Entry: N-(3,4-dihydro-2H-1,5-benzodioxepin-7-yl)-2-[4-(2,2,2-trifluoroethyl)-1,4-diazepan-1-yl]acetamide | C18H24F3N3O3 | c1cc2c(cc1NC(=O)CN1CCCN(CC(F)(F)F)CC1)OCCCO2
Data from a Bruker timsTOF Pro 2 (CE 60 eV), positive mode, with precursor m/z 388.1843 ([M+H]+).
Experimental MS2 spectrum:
82.0657 ... 26 "C5H8N+"
83.0110 ... 16 "C2H2F3+"
84.0813 ... 24 "C5H10N+"
110.0217 ... 100 "C3H3F3N+"
126.0531 ... 24 "C4H7F3N+"
140.0687 ... 16 "C5H9F3N+"
152.0687 ... 71 "C6H9F3N+"
178.0867 ... 21 "C10H12NO2+"
Ion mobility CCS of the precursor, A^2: 192.2
